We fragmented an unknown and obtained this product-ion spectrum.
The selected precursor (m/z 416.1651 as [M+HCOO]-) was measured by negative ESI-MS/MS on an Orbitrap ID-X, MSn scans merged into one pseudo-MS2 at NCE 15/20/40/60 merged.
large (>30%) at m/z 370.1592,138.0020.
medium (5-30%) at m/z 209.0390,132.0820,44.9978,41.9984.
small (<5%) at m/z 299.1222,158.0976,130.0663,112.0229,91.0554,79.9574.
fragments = 370.1592 C20H24N3O2S-; 138.0020 C6H4NOS-; 41.9984 CNO-
neutral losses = CH2O2 (formic acid from the adduct) to 370.1592
diagnostic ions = 41.9984 = cyanate
formula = C20H25N3O2S
smiles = CCNC(=O)c1cc(NC(=O)N2CCCC2c2cccc(C)c2)c(C)s1
